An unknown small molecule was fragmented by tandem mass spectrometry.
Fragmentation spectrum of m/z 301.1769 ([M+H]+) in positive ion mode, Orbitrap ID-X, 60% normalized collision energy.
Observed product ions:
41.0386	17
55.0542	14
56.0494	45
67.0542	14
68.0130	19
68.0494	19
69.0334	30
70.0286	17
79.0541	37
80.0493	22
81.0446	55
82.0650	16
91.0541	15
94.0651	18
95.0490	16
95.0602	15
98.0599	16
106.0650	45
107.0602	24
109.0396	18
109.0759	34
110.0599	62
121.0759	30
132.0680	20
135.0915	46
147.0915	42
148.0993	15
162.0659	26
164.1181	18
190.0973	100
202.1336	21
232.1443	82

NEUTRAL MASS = 300.1699
PRECURSOR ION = C15H21N6O+
FRAGMENTS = 232.1443 C13H18N3O+; 190.0973 C10H12N3O+; 135.0915 C8H11N2+; 110.0599 C6H8NO+; 81.0446 C4H5N2+
FORMULA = C15H20N6O
RDBE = 9
SMILES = O=C(CCCn1cncn1)N1CCn2nc(C3CC3)cc2C1
